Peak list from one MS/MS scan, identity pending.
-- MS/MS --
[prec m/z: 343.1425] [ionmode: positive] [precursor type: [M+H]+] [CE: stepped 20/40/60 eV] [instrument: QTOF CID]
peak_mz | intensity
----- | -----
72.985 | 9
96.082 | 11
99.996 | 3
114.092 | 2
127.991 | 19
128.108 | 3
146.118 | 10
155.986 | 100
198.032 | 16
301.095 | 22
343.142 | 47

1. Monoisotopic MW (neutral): 342.1346
2. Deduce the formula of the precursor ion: C16H24ClN2O4+
3. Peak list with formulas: 301.095 C13H18ClN2O4+; 198.032 C9H9ClNO2+; 155.986 C6H3ClNO2+; 146.118 C7H16NO2+; 127.991 C5H3ClNO+; 99.996 C4H3ClN+; 96.082 C6H10N+
4. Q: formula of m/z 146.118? C7H16NO2+
5. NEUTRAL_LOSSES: C3H6 (propene) to 301.095
6. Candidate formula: C16H23ClN2O4
7. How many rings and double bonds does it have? 6
8. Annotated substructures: amide; alcohol; methoxy; pyridine; pyrrolidine; aryl chloride
9. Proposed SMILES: COCC1(CO)CCN(C(=O)c2cnc(OC(C)C)c(Cl)c2)C1
